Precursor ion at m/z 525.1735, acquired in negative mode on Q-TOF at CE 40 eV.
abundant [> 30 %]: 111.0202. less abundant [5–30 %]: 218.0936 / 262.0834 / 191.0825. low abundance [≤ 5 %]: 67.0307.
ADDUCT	[2M-H]-
FORMULA	C12H13N3O4
FRAGMENTS	262.0834 C12H12N3O4-, 218.0936 C11H12N3O2-, 111.0202 C4H3N2O2-
SMILES	Cc1coc(C(=O)NCCn2cnc(C(=O)O)c2)c1
